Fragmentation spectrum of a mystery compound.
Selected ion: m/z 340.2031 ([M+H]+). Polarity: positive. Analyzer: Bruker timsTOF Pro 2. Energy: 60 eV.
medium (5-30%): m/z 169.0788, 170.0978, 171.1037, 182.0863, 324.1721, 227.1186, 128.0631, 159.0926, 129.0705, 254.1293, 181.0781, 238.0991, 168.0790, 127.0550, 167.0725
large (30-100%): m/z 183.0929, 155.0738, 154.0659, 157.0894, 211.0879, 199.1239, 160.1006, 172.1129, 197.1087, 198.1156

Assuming [M+H]+, what neutral mass results? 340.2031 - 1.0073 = 339.1958 Da.
Got 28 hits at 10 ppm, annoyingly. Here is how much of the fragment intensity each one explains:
C18H30NO3P -1.5 ppm, 70%
C11H27FN7O2P +3.1 ppm, 79%
C20H25N3O2 +3.4 ppm, 98%
C10H23F2N9O2 +4.6 ppm, 77%
C13H22FN9O +7.9 ppm, 66%
Consensus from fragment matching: C20H25N3O2 (+3.4 ppm error, RDBE 10).
Explained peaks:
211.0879 C13H11N2O+, loss of C7H15NO
199.1239 C13H15N2+, loss of C7H11NO2
198.1156 C13H14N2+, loss of C7H12NO2
197.1087 C13H13N2+, loss of C7H13NO2
183.0929 C12H11N2+, loss of C8H15NO2
169.0788 C11H9N2+, loss of C9H17NO2
160.1006 C10H12N2+, loss of C10H14NO2
155.0738 C11H9N+, loss of C9H17N2O2
154.0659 C11H8N+, loss of C9H18N2O2
Cleavage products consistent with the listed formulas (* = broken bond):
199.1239 *c1cncc(-c2ccc(N(C)C)cc2)c1
198.1156 *c1cncc(-c2ccc(N(C)C)cc2)c1
197.1087 *c1cncc(-c2ccc(N(C)C)cc2)c1
155.0738 *c1ccc(-c2cncc(*)c2)cc1
Conclusion: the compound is CN(C)c1ccc(-c2cncc(C(=O)N3CCC(C)(O)CC3)c2)cc1, formula C20H25N3O2.
Isomeric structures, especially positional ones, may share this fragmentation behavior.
